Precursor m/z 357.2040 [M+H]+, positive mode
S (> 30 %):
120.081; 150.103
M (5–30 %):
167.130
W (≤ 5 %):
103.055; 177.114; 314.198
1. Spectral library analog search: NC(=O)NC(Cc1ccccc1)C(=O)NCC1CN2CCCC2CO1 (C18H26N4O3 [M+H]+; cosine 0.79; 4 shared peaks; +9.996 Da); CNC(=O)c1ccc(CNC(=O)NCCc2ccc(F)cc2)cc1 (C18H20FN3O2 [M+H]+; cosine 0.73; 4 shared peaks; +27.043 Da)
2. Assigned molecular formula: C18H24N6O2
3. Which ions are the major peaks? 167.130 C8H15N4+, 150.103 C8H12N3+, 120.081 C8H10N+
4. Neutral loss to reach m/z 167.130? C10H10N2O2
5. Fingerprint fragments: 120.081 = phenylalanine immonium
6. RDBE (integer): 10
7. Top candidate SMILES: CCc1nc2n(n1)CCCC2NC(=O)C(Cc1ccccc1)NC(N)=O
8. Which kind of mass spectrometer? Bruker timsTOF Pro 2
9. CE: 40 eV
10. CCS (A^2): 183.4
